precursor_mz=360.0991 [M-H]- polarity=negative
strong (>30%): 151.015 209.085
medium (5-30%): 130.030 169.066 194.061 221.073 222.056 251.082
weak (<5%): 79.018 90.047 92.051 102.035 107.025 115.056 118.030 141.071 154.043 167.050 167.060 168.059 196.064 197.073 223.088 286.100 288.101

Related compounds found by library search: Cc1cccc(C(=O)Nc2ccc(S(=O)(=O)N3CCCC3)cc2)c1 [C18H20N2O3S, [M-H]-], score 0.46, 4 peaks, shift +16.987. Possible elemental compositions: C20H15N3O4 (+0.3 ppm), C16H19F3NO3P (+2.5 ppm), C18H20NO5P (-4.2 ppm), C10H13F6N7O (-6.1 ppm), C16H21ClFNO5 (-7.9 ppm); 99 CHNOPSFCl formulas within 10 ppm. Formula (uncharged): C20H15N3O4. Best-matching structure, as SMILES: o1c(-c2ccco2)nn(Cc2cccc(C(=O)Nc3ccccc3)c2)c1=O. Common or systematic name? 3-{[5-(furan-2-yl)-2-oxo-2,3-dihydro-1,3,4-oxadiazol-3-yl]methyl}-N-phenylbenzamide. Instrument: Bruker timsTOF Pro 2. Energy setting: 40 eV. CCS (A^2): 191.9.
